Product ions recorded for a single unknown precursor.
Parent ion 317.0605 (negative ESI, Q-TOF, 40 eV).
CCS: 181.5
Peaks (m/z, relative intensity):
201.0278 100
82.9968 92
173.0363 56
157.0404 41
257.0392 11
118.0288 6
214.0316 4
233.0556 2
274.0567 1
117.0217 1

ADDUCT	[M-H]-
FORMULA	C15H14N2O4S
SMILES	COC(=O)CNC(=O)c1ccc(NC(=O)c2ccsc2)cc1
